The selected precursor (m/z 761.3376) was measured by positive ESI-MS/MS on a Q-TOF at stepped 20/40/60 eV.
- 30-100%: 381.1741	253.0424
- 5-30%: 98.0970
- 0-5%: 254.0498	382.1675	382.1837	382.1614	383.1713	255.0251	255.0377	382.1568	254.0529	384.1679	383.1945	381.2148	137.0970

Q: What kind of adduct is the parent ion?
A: [2M+H]+
Q: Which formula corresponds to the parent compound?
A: C21H24N4OS
Q: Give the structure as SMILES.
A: CN1CCC(N(C)C(=O)c2cn(-c3ccccc3)nc2-c2cccs2)CC1
Q: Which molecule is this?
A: N-methyl-N-(1-methylpiperidin-4-yl)-1-phenyl-3-(thiophen-2-yl)-1H-pyrazole-4-carboxamide
